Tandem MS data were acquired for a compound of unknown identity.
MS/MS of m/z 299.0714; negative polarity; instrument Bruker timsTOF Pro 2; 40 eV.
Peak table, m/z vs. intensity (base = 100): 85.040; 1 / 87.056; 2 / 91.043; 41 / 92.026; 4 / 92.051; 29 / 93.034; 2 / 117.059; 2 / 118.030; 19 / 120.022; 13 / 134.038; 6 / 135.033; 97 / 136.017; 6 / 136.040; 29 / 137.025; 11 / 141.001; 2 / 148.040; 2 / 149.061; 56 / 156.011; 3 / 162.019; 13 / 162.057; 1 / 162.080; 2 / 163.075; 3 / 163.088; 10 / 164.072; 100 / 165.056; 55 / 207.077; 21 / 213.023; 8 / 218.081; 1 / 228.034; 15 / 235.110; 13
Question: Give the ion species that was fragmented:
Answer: [M-H]-
Question: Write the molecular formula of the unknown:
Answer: C12H16N2O5S
Question: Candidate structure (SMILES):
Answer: CCOC(=O)c1ccc(S(=O)(=O)NC(C)C(N)=O)cc1
Question: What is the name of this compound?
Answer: ethyl 4-[(1-carbamoylethyl)sulfamoyl]benzoate
